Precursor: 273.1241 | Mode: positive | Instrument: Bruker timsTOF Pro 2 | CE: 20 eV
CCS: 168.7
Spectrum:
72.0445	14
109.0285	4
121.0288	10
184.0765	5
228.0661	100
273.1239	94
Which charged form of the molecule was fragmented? [M+H]+
Elemental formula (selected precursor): C15H17N2O3+
Major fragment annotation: 228.0661 C13H10NO3+, 184.0765 C12H10NO+, 109.0285 C6H5O2+, 72.0445 C3H6NO+
Peak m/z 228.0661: C13H10NO3+
Loss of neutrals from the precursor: C2H7N (dimethylamine or ethylamine) to 228.0661
What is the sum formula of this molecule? C15H16N2O3
Identify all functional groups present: amide; benzene ring; furan
SMILES: c1cc(C)oc1C(=O)Nc1ccc(C(=O)N(C)C)cc1
